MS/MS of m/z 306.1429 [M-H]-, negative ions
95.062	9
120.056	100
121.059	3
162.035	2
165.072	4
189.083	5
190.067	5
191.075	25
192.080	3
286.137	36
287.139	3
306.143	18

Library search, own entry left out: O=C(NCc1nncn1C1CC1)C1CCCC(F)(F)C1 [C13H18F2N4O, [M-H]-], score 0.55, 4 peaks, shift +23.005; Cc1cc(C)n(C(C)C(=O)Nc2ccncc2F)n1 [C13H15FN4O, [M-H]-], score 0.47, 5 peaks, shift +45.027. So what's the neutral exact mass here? 307.1496. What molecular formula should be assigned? C16H19F2N3O. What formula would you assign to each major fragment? 286.137 C16H17FN3O-; 191.075 C11H10FNO-; 190.067 C11H9FNO-; 120.056 C6H6N3-; 95.062 C5H7N2-. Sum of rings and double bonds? 8. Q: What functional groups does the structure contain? amide; benzene ring; pyrazole; aryl fluoride. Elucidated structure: CCCC(NC(=O)Cc1cc(C)[nH]n1)c1ccc(F)cc1F. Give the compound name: N-[1-(2,4-difluorophenyl)butyl]-2-(5-methyl-1H-pyrazol-3-yl)acetamide. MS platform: Bruker timsTOF Pro 2. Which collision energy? 20 eV. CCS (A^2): 173.6.
